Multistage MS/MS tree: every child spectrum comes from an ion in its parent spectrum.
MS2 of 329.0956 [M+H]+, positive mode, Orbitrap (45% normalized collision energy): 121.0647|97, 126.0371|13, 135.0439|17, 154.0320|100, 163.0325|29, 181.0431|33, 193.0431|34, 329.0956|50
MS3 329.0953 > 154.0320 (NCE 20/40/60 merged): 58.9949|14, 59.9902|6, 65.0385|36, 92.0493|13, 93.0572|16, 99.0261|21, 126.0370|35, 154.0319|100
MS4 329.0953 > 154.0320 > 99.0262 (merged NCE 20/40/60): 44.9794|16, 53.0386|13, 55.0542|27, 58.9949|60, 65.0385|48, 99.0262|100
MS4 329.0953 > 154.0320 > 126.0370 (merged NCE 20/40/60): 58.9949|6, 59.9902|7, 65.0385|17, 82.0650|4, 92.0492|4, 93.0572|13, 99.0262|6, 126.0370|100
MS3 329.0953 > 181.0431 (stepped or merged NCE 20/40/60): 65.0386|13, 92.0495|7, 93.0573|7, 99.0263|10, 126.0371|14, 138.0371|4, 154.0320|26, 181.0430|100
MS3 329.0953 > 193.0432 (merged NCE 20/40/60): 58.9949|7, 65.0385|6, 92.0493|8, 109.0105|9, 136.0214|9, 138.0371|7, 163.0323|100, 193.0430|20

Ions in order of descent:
C17H17N2O3S+ -(C9H8O2)-> C8H9N2OS+
C17H17N2O3S+ -(C8H8O2)-> C9H9N2OS+
formula: C17H16N2O3S
smiles: COc1cccc(C(=O)Cn2cnc3sc(C)c(C)c3c2=O)c1
